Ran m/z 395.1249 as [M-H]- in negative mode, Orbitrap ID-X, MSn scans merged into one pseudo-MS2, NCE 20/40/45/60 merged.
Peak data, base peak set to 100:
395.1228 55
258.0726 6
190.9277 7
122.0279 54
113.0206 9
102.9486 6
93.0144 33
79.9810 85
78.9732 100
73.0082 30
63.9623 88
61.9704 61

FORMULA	C19H22F2N2O3S
RDBE	9
CLASS	Benzene and substituted derivatives / Anilides
SMILES	CC(CNS(=O)(=O)C(C)C)c1ccc(NC(=O)c2cc(F)cc(F)c2)cc1
